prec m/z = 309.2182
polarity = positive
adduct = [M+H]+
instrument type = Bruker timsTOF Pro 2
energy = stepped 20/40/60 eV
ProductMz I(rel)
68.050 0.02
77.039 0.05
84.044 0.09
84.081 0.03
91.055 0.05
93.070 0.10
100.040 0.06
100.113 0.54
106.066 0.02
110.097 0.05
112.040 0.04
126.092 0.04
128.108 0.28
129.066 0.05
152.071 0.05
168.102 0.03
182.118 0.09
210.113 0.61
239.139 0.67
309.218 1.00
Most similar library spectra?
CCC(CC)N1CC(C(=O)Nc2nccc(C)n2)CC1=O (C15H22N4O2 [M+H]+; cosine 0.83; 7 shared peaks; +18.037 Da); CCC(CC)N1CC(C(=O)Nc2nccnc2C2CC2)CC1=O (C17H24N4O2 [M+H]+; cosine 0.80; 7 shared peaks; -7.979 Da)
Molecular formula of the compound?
C17H28N2O3
Which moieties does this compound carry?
amide; lactam; alcohol; piperidine; pyrrolidine
Proposed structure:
CCC(CC)N1CC(C(=O)N2C3CCC2CC(O)C3)CC1=O
What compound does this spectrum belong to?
4-{3-hydroxy-8-azabicyclo[3.2.1]octane-8-carbonyl}-1-(pentan-3-yl)pyrrolidin-2-one
